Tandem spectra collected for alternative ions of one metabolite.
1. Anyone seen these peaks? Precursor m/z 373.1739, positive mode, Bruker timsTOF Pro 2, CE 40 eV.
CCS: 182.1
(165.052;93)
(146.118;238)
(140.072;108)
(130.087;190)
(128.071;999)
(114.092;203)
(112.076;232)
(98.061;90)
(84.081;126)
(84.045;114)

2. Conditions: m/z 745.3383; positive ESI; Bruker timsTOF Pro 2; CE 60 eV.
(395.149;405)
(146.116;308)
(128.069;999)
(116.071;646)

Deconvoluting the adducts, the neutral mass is 372.1666 from 373.1739 as [M+H]+; 372.1655 from 745.3383 as [2M+H]+.
1. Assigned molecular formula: C18H23F3N2O3
2. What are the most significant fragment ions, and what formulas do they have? from the [2M+H]+ precursor, 146.116 C7H16NO2+; 128.069 C6H10NO2+; 116.071 C5H10NO2+
3. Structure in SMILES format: COCC1CN(C(=O)NC2CC2c2ccccc2C(F)(F)F)CC(C)O1
4. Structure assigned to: 2-(methoxymethyl)-6-methyl-N-{2-[2-(trifluoromethyl)phenyl]cyclopropyl}morpholine-4-carboxamide
